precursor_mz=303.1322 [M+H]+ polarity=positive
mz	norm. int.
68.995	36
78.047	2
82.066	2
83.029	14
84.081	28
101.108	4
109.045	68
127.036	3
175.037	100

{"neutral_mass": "302.1242", "formula": "C14H17F3N2O2", "fragments": "175.037 C8H6F3O+, 127.036 C7H5F2+, 101.108 C5H13N2+, 84.081 C5H10N+, 68.995 CF3+", "rdbe": "6", "groups": "amide; primary amine; benzene ring; pyrrolidine; trifluoromethyl", "smiles": "NCC1CCN(C(=O)Cc2ccc(OC(F)(F)F)cc2)C1", "instrument": "Bruker timsTOF Pro 2", "collision_energy": "60 eV", "ccs": "165.9"}
